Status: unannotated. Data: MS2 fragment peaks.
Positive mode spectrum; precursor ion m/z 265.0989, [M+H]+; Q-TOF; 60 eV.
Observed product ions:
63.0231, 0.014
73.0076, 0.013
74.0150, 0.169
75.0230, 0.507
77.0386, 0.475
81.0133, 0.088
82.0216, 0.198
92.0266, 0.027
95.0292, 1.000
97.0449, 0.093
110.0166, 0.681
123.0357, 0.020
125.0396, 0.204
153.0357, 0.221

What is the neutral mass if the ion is [M+H]+? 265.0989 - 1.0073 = 264.0916 Da.
10 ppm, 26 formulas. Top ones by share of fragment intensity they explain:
C13H13FN2O3 +2.3 ppm, 100%
C8H14ClFN6O +5.5 ppm, 85%
C13H16N2O2S -6.2 ppm, 95%
C7H14FN6O2P +6.2 ppm, 100%
C11H10F2N6 -7.1 ppm, 93%
Fragment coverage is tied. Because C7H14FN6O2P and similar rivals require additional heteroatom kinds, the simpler C13H13FN2O3 is chosen (+2.3 ppm; RDBE 8).
Formulas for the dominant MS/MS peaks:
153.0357 C8H6FO2+, loss of C5H8N2O
125.0396 C7H6FO+, loss of C6H8N2O2
110.0166 C6H3FO+, loss of C7H11N2O2
95.0292 C6H4F+, loss of C7H10N2O3
82.0216 C5H3F+, loss of C8H11N2O3
77.0386 C6H5+, loss of C7H9FN2O3; phenyl
75.0230 C6H3+, loss of C7H11FN2O3
Spectrum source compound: Fc1cc(C(=O)NCc2cc(C)on2)ccc1OC, C13H13FN2O3.
